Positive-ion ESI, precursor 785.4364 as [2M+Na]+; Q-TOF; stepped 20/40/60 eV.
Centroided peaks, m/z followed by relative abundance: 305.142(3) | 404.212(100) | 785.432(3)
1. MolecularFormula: C20H29F2N3O2
